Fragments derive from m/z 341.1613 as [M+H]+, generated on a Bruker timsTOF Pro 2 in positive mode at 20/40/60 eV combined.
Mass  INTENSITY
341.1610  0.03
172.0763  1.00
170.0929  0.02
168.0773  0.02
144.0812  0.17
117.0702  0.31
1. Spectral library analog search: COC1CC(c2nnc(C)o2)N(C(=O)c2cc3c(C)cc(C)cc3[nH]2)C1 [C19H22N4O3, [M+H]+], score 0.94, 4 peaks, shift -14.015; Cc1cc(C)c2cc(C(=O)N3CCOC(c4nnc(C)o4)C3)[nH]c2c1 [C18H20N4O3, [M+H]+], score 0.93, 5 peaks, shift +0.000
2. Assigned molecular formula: C18H20N4O3
3. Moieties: amide, benzene ring, indole, morpholine
4. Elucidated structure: Cc1nnc(C2CN(C(=O)c3cc4c(C)c(C)ccc4[nH]3)CCO2)o1
5. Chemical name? 4,5-dimethyl-2-[2-(5-methyl-1,3,4-oxadiazol-2-yl)morpholine-4-carbonyl]-1H-indole
